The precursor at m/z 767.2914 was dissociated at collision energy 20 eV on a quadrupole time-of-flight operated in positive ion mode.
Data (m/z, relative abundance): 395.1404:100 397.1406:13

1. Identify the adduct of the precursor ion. [2M+Na]+
2. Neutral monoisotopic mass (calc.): 372.1508
3. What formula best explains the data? C20H24N2O3S
